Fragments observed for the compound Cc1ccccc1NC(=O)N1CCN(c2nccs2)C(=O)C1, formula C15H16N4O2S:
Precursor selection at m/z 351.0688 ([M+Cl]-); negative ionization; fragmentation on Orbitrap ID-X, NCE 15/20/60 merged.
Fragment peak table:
315.0910 1.000 C15H15N4O2S-, 215.0815 0.109, 182.0386 0.190, 99.0016 0.399 C3H3N2S-
